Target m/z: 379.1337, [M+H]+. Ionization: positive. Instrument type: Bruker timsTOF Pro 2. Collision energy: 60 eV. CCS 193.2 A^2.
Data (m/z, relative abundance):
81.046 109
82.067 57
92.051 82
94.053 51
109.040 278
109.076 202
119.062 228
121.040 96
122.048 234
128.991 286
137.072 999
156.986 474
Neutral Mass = 378.1259
Precursor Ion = C18H21ClFN4O2+
Formula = C18H20ClFN4O2
Rdbe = 10
Groups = amide; benzene ring; piperazine; pyrazole; aryl fluoride; aryl chloride
Smiles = CC(C)c1[nH]ncc1C(=O)N1CCN(C(=O)c2ccc(Cl)cc2F)CC1
Name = 1-(4-chloro-2-fluorobenzoyl)-4-[5-(propan-2-yl)-1H-pyrazole-4-carbonyl]piperazine
